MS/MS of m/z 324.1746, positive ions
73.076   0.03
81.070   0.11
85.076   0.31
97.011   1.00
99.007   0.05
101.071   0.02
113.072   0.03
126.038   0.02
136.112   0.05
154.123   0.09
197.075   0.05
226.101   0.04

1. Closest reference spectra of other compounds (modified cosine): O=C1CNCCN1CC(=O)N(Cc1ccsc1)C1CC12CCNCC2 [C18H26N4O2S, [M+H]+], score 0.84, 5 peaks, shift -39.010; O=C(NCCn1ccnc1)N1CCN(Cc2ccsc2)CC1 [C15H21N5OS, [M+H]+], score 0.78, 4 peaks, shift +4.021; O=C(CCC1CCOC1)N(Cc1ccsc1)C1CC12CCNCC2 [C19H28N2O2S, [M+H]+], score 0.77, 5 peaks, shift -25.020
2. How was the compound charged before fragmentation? [M+H]+
3. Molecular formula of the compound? C16H25N3O2S
4. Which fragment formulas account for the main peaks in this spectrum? 154.123 C9H16NO+, 136.112 C9H14N+, 97.011 C5H5S+, 85.076 C4H9N2+, 81.070 C6H9+
5. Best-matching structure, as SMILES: O=C(CN1CCNCCC12CCOCC2)NCc1cccs1
6. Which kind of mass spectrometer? Bruker timsTOF Pro 2
7. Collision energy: 40 eV
8. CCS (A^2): 178.0
